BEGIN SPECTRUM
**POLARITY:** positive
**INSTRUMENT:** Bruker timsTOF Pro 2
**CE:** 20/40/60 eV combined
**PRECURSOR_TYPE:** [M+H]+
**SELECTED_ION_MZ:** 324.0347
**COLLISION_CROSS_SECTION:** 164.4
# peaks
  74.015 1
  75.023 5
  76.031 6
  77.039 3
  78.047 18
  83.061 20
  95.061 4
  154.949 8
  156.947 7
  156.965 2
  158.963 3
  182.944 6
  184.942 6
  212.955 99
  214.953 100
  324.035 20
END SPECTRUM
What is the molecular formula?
C13H14BrN3O2
Annotated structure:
Cn1nccc1CNCc1cc(Br)c2c(c1)OCO2
